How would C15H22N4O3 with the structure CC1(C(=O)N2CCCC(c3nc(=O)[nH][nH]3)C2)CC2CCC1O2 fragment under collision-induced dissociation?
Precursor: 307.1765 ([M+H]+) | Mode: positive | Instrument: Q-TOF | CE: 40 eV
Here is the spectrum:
# high (over 30%)
169.109 [C7H13N4O+], 111.081 [C7H11O+], 93.070 [C7H9+]
# mid (5 to 30%)
140.083 [C6H10N3O+], 91.054 [C7H7+], 83.086 [C6H11+], 77.039 [C6H5+], 67.055 [C5H7+]
Collision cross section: 170.1
